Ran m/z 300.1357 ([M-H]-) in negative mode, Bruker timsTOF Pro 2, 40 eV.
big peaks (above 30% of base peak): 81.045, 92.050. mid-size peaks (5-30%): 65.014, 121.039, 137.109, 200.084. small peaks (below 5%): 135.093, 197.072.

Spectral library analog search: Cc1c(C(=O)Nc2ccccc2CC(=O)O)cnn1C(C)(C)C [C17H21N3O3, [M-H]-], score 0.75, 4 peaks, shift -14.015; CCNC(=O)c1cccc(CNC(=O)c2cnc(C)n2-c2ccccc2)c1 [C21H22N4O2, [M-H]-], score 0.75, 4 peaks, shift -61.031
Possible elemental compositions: C16H19N3O3 (+1.1 ppm), C16H19F4N (-7.9 ppm), C11H25FNO5P (-8.2 ppm); 30 CHNOPSFCl formulas within 10 ppm
Neutral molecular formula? C16H19N3O3
Peak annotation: 137.109 C8H13N2-, 92.050 C6H6N-, 81.045 C4H5N2-
Which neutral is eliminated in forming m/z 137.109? C8H5NO3
What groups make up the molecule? carboxylic acid, amide, benzene ring, pyrazole
Suggested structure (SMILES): Cc1c(C(=O)Nc2cccc(C(=O)O)c2)cnn1CC(C)C
